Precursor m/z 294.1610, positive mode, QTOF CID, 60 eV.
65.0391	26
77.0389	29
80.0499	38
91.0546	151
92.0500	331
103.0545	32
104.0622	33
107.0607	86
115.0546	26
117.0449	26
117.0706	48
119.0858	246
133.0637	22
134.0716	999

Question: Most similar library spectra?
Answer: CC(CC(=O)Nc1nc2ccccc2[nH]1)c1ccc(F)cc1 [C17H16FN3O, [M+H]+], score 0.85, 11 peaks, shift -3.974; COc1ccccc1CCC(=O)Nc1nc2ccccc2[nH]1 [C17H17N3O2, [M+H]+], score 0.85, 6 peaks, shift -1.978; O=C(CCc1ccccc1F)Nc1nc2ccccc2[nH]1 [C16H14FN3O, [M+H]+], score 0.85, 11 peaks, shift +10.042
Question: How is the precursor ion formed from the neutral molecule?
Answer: [M+H]+
Question: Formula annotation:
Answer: C18H19N3O
Question: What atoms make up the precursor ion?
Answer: C18H20N3O+
Question: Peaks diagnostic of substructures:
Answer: 91.0546 = benzyl/tropylium; 77.0389 = phenyl
Question: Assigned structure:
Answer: Cc1ccc(CCC(=O)Nc2nc3ccccc3[nH]2)c(C)c1
